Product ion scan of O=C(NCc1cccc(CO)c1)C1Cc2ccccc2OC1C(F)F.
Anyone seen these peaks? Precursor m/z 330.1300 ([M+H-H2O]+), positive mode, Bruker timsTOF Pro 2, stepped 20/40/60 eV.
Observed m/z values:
{91.055, 67} [C7H7+] {105.070, 10} [C8H9+] {165.071, 18} [C10H10FO+] {166.077, 15} {178.078, 9} {191.085, 12} {194.073, 10} {195.064, 38} [C11H9F2O+] {209.095, 17} {234.103, 8} [C17H14O+] {273.109, 31} {285.109, 26} [C18H15F2O+] {313.104, 51} [C19H15F2O2+] {330.131, 100} [C19H18F2NO2+]
